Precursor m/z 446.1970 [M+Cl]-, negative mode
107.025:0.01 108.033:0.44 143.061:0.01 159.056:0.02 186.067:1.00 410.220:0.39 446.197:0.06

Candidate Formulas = C22H29N5O3 (+1.4 ppm), C16H30N9O2P (+3.9 ppm), C14H34ClN9OS (-4.8 ppm); 30 CHNOPSFCl formulas within 5 ppm
Formula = C22H29N5O3
Rdbe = 11
Smiles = CCC(CC)C(=O)N1CCC(NC(=O)Nc2ccc(Oc3cccnc3)nc2)CC1
Instrument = Orbitrap ID-X
Collision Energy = merged NCE 20/30/60
